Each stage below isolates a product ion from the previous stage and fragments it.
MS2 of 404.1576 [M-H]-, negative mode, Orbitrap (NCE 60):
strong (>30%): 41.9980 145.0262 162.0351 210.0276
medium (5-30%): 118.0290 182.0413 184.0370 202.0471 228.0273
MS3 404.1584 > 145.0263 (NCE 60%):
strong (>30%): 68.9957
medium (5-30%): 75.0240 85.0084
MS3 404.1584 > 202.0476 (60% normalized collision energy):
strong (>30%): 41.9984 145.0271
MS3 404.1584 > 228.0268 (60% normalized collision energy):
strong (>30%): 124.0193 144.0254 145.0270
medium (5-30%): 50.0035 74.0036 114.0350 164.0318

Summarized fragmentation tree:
C21H21F3N3O2- -(C14H17N3O2)-> C7H4F3-
FORMULA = C21H22F3N3O2
SMILES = O=C(CNC(=O)c1cccc(C(F)(F)F)c1)NC1CCN(Cc2ccccc2)C1
